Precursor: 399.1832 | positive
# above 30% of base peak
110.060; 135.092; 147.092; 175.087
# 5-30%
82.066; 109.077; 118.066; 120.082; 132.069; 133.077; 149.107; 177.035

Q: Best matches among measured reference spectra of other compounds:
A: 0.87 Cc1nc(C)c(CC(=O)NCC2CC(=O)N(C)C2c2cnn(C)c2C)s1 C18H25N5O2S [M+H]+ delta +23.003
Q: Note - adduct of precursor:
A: [M+H]+
Q: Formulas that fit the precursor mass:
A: C21H23FN4O3 (+1.3 ppm), C14H31N4O5PS (+1.6 ppm), C10H26ClF3N8O3 (-2.3 ppm), C16H24ClFN8O (+3.4 ppm), C15H27F5O6 (+7.9 ppm); 101 CHNOPSFCl formulas within 10 ppm
Q: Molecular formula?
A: C21H23FN4O3
Q: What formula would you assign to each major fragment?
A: 177.035 C10H6FO2+, 149.107 C9H13N2+, 147.092 C9H11N2+, 135.092 C8H11N2+, 133.077 C8H9N2+, 118.066 C8H8N+, 110.060 C6H8NO+, 82.066 C5H8N+
Q: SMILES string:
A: Cc1ccc(F)c2oc(C(=O)NCC3CC(=O)N(C)C3c3cnn(C)c3C)cc12
Q: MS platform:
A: Bruker timsTOF Pro 2
Q: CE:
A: 60 eV
Q: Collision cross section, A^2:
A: 220.7
